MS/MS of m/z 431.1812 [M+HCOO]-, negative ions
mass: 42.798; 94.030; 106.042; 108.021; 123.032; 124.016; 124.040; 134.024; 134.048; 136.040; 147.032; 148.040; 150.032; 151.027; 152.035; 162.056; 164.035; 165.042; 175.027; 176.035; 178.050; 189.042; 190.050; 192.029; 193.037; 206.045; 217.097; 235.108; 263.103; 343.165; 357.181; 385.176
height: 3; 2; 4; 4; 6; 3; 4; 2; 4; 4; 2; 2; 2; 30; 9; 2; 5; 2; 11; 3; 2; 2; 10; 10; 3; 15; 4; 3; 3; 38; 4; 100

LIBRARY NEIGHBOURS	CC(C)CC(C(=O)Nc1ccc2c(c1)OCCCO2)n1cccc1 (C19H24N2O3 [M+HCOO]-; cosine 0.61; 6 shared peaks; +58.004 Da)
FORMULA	C21H26N2O5
FRAGMENTS	385.176 C21H25N2O5-; 343.165 C19H23N2O4-; 206.045 C10H8NO4-; 192.029 C9H6NO4-; 190.050 C10H8NO3-; 175.027 C9H5NO3-; 152.035 C7H6NO3-; 151.027 C7H5NO3-
NEUTRAL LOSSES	CH2O2 (formic acid from the adduct) to 385.176
NAME	Olodaterol
SMILES	COc1ccc(CC(C)(C)NCC(O)c2cc(O)cc3c2OCC(=O)N3)cc1
INSTRUMENT	Orbitrap ID-X, MSn scans merged into one pseudo-MS2
COLLISION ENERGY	stepped or merged NCE 15/20/40/60
